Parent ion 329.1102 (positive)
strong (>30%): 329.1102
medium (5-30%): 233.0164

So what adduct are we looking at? [M+H]+
Exact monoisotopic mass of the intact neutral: 328.1028
MolecularFormula: C13H20N4O2S2
Note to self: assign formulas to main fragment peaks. 233.0164 C6H9N4O2S2+
In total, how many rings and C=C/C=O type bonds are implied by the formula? 6
Write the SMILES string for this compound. s1c(C)nn2c(S(=O)(=O)NC3CCCCCC3)c(C)nc12
MS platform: Orbitrap ID-X
Which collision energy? NCE 20
